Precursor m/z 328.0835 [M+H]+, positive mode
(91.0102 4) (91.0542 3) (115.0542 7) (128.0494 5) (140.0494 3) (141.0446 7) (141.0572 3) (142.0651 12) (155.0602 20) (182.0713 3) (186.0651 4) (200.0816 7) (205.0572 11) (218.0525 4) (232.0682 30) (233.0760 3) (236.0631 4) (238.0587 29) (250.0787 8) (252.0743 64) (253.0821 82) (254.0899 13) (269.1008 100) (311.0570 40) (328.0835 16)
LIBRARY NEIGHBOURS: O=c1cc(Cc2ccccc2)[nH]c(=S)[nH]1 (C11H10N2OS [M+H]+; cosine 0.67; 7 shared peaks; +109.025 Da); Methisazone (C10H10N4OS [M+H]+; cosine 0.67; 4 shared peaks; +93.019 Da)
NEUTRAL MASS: 327.0766
FORMULA: C13H12F3N5S
RDBE: 9
SMILES: Cc1cccc(-c2cc(C(F)(F)F)nc(NNC(N)=S)n2)c1
INSTRUMENT: Orbitrap ID-X, MSn scans merged into one pseudo-MS2
COLLISION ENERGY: stepped or merged NCE 20/30/40/60
